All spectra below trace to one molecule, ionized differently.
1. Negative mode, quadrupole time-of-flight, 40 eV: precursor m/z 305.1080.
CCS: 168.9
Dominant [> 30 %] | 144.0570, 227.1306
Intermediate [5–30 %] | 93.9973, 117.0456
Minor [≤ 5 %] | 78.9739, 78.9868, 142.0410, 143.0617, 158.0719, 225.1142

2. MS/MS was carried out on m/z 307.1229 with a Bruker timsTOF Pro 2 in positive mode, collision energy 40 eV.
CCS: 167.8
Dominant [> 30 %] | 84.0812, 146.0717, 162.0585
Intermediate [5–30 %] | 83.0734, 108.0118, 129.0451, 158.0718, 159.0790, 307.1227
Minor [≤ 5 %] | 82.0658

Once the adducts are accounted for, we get 306.1153 from 305.1080 as [M-H]-, 306.1156 from 307.1229 as [M+H]+.
{"formula": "C14H18N4O2S", "fragments": "from the [M-H]- precursor, 227.1306 C13H15N4-, 225.1142 C13H13N4-, 158.0719 C9H8N3-, 144.0570 C8H6N3-, 93.9973 CH4NO2S-", "smiles": "C1CCN(S(C)(=O)=O)CC1Nc1ncnc2ccccc12"}
